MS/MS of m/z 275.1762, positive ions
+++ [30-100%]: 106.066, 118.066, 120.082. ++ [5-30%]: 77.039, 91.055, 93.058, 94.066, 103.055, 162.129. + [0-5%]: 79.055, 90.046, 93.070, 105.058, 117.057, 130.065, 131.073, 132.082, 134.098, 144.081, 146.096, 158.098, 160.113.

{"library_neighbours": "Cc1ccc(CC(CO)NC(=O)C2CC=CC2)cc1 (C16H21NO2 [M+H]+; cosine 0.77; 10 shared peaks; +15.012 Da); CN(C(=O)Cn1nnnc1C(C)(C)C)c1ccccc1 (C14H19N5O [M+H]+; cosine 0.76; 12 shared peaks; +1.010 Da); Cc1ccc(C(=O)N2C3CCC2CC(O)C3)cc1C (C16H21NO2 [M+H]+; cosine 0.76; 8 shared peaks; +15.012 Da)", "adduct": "[M+H]+", "formula": "C16H22N2O2", "rdbe": "7", "name": "N-[2-(5-methyl-2,3,4,5-tetrahydro-1H-1-benzazepin-1-yl)-2-oxoethyl]propanamide", "smiles": "CCC(=O)NCC(=O)N1CCCC(C)c2ccccc21", "instrument": "Bruker timsTOF Pro 2", "collision_energy": "60 eV", "ccs": "164.2"}
